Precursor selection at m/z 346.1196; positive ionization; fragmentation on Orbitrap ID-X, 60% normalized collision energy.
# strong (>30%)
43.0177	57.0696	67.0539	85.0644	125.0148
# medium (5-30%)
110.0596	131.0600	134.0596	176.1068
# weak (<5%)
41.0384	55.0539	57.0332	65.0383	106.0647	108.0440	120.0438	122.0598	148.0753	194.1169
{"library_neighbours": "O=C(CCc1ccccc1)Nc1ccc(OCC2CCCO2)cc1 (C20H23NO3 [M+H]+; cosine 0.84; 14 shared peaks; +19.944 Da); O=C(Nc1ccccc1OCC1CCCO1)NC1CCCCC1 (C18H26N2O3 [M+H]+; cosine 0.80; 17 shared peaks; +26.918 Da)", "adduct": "[M+H]+", "formula": "C19H20ClNO3", "fragments": "125.0148 C7H6Cl+, 85.0644 C5H9O+, 67.0539 C5H7+", "diagnostic_ions": "125.0148 = chlorobenzyl, 57.0696 = butyl cation", "smiles": "O=C(Cc1ccc(Cl)cc1)Nc1ccccc1OCC1CCCO1", "name": "2-(4-chlorophenyl)-N-[2-(tetrahydro-2-furanylmethoxy)phenyl]acetamide"}
